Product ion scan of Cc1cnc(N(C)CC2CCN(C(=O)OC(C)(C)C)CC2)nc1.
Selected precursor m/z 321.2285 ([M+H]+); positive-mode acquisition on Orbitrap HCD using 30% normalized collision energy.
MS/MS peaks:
strong (>30%): 98.0960
medium (5-30%): 221.1762 211.1439
weak (<5%): 151.0752
